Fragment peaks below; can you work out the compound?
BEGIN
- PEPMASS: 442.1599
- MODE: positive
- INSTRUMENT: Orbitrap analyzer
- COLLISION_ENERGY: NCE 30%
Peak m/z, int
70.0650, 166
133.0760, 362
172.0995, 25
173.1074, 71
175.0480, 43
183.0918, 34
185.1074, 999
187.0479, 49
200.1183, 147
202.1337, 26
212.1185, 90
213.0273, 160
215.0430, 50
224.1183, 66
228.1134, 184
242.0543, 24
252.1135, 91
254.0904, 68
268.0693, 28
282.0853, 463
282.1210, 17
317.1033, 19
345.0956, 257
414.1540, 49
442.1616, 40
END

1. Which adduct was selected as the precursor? [M+H]+
2. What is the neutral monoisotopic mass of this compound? 441.1525
3. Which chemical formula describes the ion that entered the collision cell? C21H19F3N7O+
4. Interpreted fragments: 228.1134 C13H14N3O+, 185.1074 C12H13N2+, 133.0760 C8H9N2+
5. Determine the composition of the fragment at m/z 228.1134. C13H14N3O+
6. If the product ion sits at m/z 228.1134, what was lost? C8H5F3N4
7. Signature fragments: 70.0650 = pyrrolinium (proline/pyrrolidine immonium)
8. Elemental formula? C21H18F3N7O
9. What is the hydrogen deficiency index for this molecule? 15
10. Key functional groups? amide, benzene ring, pyridine, pyrrolidine, imidazole, trifluoromethyl
11. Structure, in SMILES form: c1c(C(=O)N2CCCC2c2nc3ccc(C)cc3[nH]2)nnn1-c1ccc(C(F)(F)F)cn1
